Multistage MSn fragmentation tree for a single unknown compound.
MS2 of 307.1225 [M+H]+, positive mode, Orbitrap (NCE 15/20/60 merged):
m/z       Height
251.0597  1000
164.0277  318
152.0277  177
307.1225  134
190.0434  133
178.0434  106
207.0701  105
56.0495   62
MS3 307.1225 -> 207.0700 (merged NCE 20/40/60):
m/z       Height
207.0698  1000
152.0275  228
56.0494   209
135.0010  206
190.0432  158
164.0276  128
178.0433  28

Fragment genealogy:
C14H19N4O2S+ -(C5H8O2)-> C9H11N4S+
{"formula": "C14H18N4O2S", "smiles": "CC(C)(C)OC(=O)NC1CN(c2ncnc3ccsc23)C1"}
